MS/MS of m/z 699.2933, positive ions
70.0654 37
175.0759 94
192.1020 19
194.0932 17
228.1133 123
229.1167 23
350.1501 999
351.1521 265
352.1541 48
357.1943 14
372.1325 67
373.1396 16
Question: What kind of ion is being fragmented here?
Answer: [2M+H]+
Question: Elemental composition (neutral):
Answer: C20H19N3O3
Question: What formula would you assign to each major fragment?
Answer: 350.1501 C20H20N3O3+, 228.1133 C13H14N3O+, 175.0759 C11H11O2+
Question: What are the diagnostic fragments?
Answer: 70.0654 = pyrrolinium (proline/pyrrolidine immonium)
Question: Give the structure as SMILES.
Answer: O=C(Cc1n[nH]c2ccccc12)N1CCCC1c1ccc2c(c1)OCO2
Question: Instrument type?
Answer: Bruker timsTOF Pro 2
Question: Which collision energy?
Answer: 40 eV
Question: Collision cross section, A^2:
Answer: 251.4
